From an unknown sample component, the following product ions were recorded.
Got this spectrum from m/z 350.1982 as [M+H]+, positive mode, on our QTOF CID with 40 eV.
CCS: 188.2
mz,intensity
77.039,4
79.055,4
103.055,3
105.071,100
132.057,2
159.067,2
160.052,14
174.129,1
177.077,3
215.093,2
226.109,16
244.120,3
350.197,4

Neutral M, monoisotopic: 349.1903. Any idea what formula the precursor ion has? C20H24N5O+. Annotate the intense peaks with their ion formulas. 244.120 C12H14N5O+, 226.109 C12H12N5+, 177.077 C8H9N4O+, 160.052 C8H6N3O+, 105.071 C8H9+, 103.055 C8H7+, 79.055 C6H7+, 77.039 C6H5+. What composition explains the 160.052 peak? C8H6N3O+. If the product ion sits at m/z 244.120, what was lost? C8H10. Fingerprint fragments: 77.039 = phenyl. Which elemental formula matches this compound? C20H23N5O. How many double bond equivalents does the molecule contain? 12. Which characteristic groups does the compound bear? amide, tertiary amine, benzene ring, pyridine, pyrrolidine, imidazole. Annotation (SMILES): Cc1cccc(CN2CCC(NC(=O)c3ccnc4c3ncn4C)C2)c1.
